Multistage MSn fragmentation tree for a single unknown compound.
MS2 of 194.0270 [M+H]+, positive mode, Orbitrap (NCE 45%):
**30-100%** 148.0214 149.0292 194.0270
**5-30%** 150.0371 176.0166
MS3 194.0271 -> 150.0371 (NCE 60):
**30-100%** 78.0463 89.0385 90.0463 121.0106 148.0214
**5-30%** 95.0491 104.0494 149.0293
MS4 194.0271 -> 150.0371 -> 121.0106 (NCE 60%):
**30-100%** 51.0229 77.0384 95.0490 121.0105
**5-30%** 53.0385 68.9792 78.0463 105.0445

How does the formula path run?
C9H8NO2S+ -(CO2)-> C8H8NS+ -(CH3N)-> C7H5S+
Based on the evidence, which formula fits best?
C9H7NO2S
Structure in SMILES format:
O=C(O)Cc1ccc2ncsc2c1
